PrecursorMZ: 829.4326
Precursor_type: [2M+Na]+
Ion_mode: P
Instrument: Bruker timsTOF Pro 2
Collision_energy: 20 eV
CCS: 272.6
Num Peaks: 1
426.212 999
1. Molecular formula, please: C20H29N5O4
